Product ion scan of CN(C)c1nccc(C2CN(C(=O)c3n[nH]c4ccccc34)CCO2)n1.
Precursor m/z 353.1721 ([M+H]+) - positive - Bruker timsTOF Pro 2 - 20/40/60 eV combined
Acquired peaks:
strong (>30%): 353.1726 145.0410 188.0829
medium (5-30%): 144.0565 209.1409 138.1037 166.0986 90.0347 117.0457
weak (<5%): 282.1357 89.0393 136.0878
Collision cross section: 179.2
